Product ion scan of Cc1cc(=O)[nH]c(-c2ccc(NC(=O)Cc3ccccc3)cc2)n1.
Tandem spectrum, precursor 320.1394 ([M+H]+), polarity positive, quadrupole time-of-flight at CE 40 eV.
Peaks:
{"ions": {"119.0607": 100,"84.0447": 72,"202.0982": 47,"237.1034": 28,"91.0544": 25,"320.1399": 20,"120.0445": 16,"203.0831": 9,"201.0906": 8}}
